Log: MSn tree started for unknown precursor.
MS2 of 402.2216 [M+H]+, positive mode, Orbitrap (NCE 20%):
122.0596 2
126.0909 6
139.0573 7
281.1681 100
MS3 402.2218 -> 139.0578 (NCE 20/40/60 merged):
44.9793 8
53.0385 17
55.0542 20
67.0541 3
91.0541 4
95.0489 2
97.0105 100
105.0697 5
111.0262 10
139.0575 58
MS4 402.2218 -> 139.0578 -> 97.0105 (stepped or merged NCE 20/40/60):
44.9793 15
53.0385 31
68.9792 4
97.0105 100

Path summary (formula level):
C22H32N3O2S+ -(C14H21N3O2)-> C8H11S+ -(C3H6)-> C5H5S+
Question: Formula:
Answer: C22H31N3O2S
Question: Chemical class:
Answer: Piperidines / N-acylpiperidines
Question: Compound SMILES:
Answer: Cc1cc(C)c(C(=O)N2CCC(CC(=O)NC(c3cccs3)C(C)C)CC2)[nH]1
Question: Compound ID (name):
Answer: 2-[1-(3,5-DIMETHYL-1H-PYRROLE-2-CARBONYL)PIPERIDIN-4-YL]-N-[2-METHYL-1-(THIOPHEN-2-YL)PROPYL]ACETAMIDE
